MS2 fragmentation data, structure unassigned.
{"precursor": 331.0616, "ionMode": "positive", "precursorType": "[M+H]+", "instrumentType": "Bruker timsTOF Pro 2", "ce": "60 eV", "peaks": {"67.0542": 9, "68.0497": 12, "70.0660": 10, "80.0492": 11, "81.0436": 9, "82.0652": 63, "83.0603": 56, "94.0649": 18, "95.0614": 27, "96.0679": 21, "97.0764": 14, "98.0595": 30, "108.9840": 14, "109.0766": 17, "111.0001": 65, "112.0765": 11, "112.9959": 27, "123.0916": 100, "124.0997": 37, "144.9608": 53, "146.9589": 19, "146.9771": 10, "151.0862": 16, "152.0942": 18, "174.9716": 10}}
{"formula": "C14H16Cl2N2O3", "smiles": "O=C(COc1ccc(Cl)cc1Cl)NCC1CCCC(=O)N1"}
